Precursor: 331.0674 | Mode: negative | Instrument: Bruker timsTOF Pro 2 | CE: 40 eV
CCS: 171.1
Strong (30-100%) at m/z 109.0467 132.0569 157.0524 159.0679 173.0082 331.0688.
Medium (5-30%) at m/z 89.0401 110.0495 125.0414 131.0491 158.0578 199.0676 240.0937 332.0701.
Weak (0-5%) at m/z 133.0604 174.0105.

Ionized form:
[M-H]-
What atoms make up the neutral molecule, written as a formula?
C15H13FN4O2S
Can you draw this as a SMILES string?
Cc1ccc(S(=O)(=O)Nc2cnccc2-n2cccn2)cc1F
